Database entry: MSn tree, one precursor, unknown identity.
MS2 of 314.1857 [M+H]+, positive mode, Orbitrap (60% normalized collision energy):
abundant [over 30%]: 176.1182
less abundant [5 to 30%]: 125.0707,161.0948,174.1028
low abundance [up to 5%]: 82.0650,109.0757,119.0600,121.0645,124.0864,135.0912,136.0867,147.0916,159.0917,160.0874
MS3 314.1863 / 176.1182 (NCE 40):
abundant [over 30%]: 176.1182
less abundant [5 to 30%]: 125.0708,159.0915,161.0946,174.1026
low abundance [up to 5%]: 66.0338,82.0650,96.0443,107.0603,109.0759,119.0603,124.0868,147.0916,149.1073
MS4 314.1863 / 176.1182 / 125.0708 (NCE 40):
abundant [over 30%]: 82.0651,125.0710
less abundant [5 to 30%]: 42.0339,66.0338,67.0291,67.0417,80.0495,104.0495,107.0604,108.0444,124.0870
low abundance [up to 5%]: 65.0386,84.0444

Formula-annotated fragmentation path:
C18H24N3O2+, minus C8H10O2 gives C10H14N3+
Question: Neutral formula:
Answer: C18H23N3O2
Question: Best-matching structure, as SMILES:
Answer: COc1ccc(C2CCCN2c2nc(C)cc(C)n2)c(OC)c1
